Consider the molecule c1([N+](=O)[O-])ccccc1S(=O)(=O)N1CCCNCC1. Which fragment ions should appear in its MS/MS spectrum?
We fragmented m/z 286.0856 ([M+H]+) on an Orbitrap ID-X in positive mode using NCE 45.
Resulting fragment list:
0-5%: [57.0570	78.0335	82.0648]
5-30%: [56.0492	58.0649	68.0491	69.0570	70.0648	85.0757	185.9856]
30-100%: [44.0493	99.0913]
